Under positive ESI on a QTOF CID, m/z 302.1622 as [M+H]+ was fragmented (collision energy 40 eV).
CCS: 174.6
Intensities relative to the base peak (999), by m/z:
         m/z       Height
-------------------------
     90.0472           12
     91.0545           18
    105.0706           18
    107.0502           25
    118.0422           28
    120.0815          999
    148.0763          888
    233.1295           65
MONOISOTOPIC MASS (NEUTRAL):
301.1539
The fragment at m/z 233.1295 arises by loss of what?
C2H3N3
Predicted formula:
C15H19N5O2
Q: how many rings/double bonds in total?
9
Inferred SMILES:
C(=O)(NC)c1ccc(CN2CCOCC2c2nc[nH]n2)cc1
